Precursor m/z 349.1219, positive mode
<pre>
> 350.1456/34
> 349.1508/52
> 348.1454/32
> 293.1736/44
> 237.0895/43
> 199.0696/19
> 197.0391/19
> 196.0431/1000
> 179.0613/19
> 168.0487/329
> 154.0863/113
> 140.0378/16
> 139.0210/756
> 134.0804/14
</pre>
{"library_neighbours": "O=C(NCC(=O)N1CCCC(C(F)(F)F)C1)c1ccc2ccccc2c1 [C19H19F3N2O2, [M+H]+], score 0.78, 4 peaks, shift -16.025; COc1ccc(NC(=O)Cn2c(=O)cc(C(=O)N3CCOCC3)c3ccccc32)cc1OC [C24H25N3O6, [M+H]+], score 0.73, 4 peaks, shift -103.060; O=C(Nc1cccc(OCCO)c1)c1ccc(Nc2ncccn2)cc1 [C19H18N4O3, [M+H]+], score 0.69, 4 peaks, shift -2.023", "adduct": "[M+H]+", "neutral_mass": "348.1144", "formula": "C17H20N2O4S", "groups": "amide; methoxy; benzene ring; thiophene", "smiles": "COc1cc(NC(=O)CNC(=O)c2cc(C)c(C)s2)cc(OC)c1", "instrument": "Bruker timsTOF Pro 2", "collision_energy": "20 eV", "ccs": "186.3"}
